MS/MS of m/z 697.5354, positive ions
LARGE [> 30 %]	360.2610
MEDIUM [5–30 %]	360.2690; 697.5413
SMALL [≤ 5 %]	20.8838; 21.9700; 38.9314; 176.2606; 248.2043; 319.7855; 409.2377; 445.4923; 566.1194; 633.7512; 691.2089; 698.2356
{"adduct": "[2M+Na]+", "formula": "C19H35N3O2", "smiles": "CN(C)C1CCCC(NC(=O)N2CC(O)CC2C2CCCCC2)C1", "instrument": "Bruker timsTOF Pro 2", "collision_energy": "20 eV", "ccs": "269.4"}
